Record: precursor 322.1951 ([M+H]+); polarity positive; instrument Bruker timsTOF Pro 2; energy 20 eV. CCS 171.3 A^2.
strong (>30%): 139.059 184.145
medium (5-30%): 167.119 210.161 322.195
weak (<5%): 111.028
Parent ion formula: C17H28N3OS+. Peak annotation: 210.161 C11H20N3O+; 184.145 C9H18N3O+; 167.119 C9H15N2O+; 139.059 C8H11S+. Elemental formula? C17H27N3OS. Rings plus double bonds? 6. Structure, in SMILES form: Cc1cc(C(C)NC(=O)N2CCC(N3CCCC3)C2)c(C)s1. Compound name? N-[1-(2,5-dimethylthiophen-3-yl)ethyl]-[1,3'-bipyrrolidine]-1'-carboxamide.
